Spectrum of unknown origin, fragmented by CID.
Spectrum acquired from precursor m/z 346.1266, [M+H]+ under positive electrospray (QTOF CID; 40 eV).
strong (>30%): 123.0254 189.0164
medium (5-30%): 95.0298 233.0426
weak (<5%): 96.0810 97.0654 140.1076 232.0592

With [M+H]+ as the ion type, we get M = 346.1266 - 1.0073 = 345.1193.
Taking C16H18F3NO4 from the 67 candidates at 10 ppm (+1.5 ppm error, RDBE 7).
With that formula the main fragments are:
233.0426 C10H8F3O3+, loss of C6H11NO
189.0164 C8H4F3O2+, loss of C8H15NO2
97.0654 C6H9O+, loss of C10H10F3NO3
Top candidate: 4-[2-(trifluoromethoxy)benzoyl]-1,9-dioxa-4-azaspiro[5.5]undecane, C16H18F3NO4, SMILES O=C(c1ccccc1OC(F)(F)F)N1CCOC2(CCOCC2)C1
